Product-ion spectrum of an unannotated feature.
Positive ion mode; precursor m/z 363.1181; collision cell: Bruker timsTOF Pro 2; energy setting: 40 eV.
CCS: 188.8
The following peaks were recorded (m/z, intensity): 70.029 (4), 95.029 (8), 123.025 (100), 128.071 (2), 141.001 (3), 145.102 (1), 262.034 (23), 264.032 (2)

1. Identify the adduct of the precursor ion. [M+H]+
2. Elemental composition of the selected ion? C18H20FN2O3S+
3. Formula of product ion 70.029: C3H4NO+
4. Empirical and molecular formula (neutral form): C18H19FN2O3S
5. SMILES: Cc1cc(NC(=O)c2cccc(F)c2)sc1C(=O)N1CCOC(C)C1
